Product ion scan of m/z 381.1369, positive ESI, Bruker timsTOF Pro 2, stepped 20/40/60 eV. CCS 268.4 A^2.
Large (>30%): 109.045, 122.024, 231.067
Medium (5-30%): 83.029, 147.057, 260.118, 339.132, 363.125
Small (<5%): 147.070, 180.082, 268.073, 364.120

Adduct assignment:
[M+H]+
Determine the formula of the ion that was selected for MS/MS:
C20H18FN4O3+
Formula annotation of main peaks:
363.125 C20H16FN4O2+, 268.073 C14H10N3O3+, 122.024 C6H4NO2+, 109.045 C7H6F+
Annotation, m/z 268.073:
C14H10N3O3+
Any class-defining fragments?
109.045 = fluorobenzyl
Elemental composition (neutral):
C20H17FN4O3
Proposed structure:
NC(=O)Nc1cccc(NC(=O)c2cccnc2OCc2ccccc2F)c1
Any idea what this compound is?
N-[3-(carbamoylamino)phenyl]-2-[(2-fluorophenyl)methoxy]pyridine-3-carboxamide
